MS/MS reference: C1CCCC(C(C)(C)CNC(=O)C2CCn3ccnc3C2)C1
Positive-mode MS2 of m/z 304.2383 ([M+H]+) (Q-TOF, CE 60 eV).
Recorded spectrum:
```text
81.045 4 C4H5N2+
106.053 13 C6H6N2+
119.061 10 C7H7N2+
121.077 100 C7H9N2+
149.072 3 C8H9N2O+
```
